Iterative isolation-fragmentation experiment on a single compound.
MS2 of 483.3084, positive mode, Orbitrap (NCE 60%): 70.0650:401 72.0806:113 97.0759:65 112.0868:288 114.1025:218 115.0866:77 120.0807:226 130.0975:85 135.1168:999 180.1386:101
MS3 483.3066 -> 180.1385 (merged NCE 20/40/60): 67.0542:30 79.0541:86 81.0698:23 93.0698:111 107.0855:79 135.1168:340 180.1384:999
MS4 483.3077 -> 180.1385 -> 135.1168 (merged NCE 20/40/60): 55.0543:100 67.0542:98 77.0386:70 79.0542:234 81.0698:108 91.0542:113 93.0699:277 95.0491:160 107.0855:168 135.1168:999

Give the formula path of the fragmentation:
C26H39N6O3+ -(C15H21N5O2)-> C11H18NO+ -(CH3NO)-> C10H15+
Adduct: [M+H]+
Molecular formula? C26H38N6O3
Chemical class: Organic acids and derivatives > Carboxylic acids and derivatives > Amino acids, peptides, and analogues
Which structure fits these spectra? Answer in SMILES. NC(=O)C(Cc1ccccc1)NC(=O)C(CCCN=C(N)N)NC(=O)C12CC3CC(CC(C3)C1)C2
